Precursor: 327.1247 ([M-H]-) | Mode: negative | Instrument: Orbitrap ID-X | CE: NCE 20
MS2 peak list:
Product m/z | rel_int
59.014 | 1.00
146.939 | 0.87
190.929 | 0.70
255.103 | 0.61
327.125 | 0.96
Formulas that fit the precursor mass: C10H14F2N10O (-0.1 ppm), C19H20O5 (+2.8 ppm), C13H22F2O7 (-4.2 ppm); 27 CHNOPSFCl formulas within 5 ppm
Which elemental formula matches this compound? C19H20O5
Exercise: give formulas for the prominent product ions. 255.103 C16H15O3-; 59.014 C2H3O2-
Which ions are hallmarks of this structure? 59.014 = acetate or sugar cross-ring ion
Which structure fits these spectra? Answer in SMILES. COc1ccc(C(=O)C(CCC(=O)O)c2ccc(OC)cc2)cc1
Putative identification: 4,5-bis(4-methoxyphenyl)-5-oxopentanoic acid
